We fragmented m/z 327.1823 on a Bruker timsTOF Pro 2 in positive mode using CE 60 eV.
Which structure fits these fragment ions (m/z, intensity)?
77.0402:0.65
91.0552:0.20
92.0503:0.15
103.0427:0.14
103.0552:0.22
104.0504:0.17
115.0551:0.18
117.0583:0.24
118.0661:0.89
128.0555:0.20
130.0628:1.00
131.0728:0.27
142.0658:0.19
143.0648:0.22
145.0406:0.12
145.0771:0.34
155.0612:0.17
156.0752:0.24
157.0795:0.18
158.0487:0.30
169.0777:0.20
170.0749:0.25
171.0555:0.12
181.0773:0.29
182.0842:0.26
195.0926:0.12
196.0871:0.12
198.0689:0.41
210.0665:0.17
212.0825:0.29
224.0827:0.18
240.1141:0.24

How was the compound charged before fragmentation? [M+H]+. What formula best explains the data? C18H22N4O2. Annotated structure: Cc1c(C2CC2)nn(-c2ccccc2)c1NC(=O)N1CCOCC1.
